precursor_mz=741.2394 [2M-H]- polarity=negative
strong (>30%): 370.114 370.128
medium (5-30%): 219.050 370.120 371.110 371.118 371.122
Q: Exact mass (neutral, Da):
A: 371.1230
Q: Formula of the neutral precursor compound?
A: C17H17N5O5
Q: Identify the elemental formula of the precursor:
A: C34H33N10O10-
Q: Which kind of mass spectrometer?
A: Bruker timsTOF Pro 2
Q: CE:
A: 40 eV
Q: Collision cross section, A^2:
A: 268.4
